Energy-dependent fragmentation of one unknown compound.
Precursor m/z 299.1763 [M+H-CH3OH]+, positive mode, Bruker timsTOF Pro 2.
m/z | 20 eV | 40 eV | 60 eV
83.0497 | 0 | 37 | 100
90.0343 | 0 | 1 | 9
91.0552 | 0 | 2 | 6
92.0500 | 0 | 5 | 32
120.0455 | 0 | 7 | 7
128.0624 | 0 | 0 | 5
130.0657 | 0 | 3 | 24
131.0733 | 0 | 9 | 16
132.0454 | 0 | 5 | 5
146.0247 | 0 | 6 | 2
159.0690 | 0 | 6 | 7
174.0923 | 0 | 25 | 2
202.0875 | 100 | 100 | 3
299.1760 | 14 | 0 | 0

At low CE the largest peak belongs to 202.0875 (C12H12NO2+); by high CE, 83.0497 (C5H7O+) is largest.
Question: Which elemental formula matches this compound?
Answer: C19H26N2O3
Question: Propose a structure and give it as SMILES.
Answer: COC(C)(CNC(=O)c1cccc(NC(=O)C2CC2C)c1)C1CC1
